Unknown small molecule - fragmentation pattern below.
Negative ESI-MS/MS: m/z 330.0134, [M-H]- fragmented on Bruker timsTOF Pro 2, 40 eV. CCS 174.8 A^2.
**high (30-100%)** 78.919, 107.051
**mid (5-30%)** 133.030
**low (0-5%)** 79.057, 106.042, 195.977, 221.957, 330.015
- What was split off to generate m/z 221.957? C7H8O
- What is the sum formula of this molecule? C16H14BrNO2
- Which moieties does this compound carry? amide; phenol; benzene ring; aryl bromide
- Structural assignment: O=C(Cc1cccc(O)c1)N1CCc2cc(Br)ccc21
- Identify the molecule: 1-(5-bromo-2,3-dihydro-1H-indol-1-yl)-2-(3-hydroxyphenyl)ethan-1-one
